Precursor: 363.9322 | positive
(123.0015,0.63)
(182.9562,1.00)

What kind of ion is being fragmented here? [M+H]+
Neutral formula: C12H6BrN5S2
Which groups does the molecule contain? pyridine; thiophene; aryl bromide
Structure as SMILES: Brc1cncc(-c2nnc3sc(-c4cccs4)nn23)c1
Instrument: Orbitrap ID-X
Collision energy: NCE 45%
